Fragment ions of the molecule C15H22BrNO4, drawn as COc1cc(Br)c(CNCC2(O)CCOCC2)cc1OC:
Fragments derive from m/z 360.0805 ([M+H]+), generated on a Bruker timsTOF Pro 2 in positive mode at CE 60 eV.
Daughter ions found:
tall (above 30% of base peak): 107.0500 [C7H7O+] / 184.9603 [C7H6BrO+] / 228.9866 [C9H10BrO2+]. medium (5-30%): 77.0397 [C6H5+] / 79.0560 [C6H7+] / 89.0394 [C7H5+] / 90.0476 [C7H6+] / 91.0556 [C7H7+] / 135.0456 [C8H7O2+] / 142.9504 / 150.0683 [C9H10O2+] / 154.9493 [C6H4Br+] / 167.9575 [C7H5Br+] / 168.9651 [C7H6Br+] / 182.9437 [C7H4BrO+] / 183.9524 [C7H5BrO+] / 195.9532 [C8H5BrO+] / 212.9552 [C8H6BrO2+] / 213.9628 [C8H7BrO2+]. short (below 5%): 198.9390 [C7H4BrO2+].
CCS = 178.6
